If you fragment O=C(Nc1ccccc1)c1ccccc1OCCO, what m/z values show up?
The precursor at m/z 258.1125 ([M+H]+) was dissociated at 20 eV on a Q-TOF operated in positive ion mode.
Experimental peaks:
Major (above 30% of base peak): 121.029, 165.055 | Moderate (5-30%): 91.054, 119.050, 214.087, 258.113 | Minor (below 5%): 94.065, 120.081, 147.045
